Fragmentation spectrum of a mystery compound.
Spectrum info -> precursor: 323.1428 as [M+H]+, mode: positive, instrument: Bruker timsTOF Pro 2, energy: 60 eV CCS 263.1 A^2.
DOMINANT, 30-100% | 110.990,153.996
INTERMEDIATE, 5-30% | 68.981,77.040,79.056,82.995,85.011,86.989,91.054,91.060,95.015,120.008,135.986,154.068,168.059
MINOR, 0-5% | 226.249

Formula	C16H22N2O3S
Smiles	CCOC1CC(NC(=O)c2cc(C(N)=O)cs2)C12CCCC2
